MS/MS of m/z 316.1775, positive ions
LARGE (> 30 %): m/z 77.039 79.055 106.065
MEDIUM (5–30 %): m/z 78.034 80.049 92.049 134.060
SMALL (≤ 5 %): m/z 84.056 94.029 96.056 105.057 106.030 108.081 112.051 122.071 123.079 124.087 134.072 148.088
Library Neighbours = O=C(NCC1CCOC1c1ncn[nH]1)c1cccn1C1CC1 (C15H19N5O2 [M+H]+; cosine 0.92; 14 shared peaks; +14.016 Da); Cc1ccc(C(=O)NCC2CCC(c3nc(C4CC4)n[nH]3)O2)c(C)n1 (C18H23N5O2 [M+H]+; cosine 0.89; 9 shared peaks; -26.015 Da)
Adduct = [M+H]+
Formula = C16H21N5O2
Fragments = 134.060 C8H8NO+; 106.065 C7H8N+; 92.049 C6H6N+; 78.034 C5H4N+; 77.039 C6H5+
Smiles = Cc1n[nH]c(C2CCC(CNC(=O)c3cccn3C3CC3)O2)n1
Instrument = Bruker timsTOF Pro 2
Collision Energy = 60 eV
Ccs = 174.5
